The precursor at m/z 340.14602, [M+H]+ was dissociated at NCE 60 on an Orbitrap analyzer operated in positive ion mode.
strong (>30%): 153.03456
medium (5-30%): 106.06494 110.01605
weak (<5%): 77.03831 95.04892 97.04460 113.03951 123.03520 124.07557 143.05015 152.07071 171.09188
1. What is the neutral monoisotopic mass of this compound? 339.1383
2. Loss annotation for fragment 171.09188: C8H8FNO2
3. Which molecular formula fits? C19H18FN3O2
4. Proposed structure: COc1ccc(C(=O)NCCc2ccn(-c3ccccc3)n2)c(F)c1
